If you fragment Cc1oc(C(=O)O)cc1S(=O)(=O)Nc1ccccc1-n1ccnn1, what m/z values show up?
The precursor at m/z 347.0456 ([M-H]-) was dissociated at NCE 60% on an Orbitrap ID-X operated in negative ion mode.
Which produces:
strong (>30%): 81.0346 131.0617
medium (5-30%): 63.0239 63.9623 65.0032 97.0296 130.0539
weak (<5%): 41.0031 67.0189 117.0461 125.0247 143.0618 144.9969 155.0618 167.0618 181.0775
